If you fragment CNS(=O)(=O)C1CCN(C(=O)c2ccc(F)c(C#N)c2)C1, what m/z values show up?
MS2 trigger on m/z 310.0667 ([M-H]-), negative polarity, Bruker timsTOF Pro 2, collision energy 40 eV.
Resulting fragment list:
[93.997, 100]
[64.971, 23]
[120.025, 17]
[63.963, 11]
[100.019, 8]
